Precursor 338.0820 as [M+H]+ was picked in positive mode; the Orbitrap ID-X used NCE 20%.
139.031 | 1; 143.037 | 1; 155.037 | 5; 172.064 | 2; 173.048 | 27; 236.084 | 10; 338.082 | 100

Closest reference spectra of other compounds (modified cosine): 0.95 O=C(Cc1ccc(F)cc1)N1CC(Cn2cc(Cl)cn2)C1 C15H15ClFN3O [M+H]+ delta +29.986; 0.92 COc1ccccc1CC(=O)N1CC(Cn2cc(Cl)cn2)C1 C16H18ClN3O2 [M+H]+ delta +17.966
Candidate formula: C16H17Cl2N3O
What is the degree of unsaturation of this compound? 9
Identify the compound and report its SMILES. O=C(CCc1cccc(Cl)c1)N1CC(Cn2cc(Cl)cn2)C1
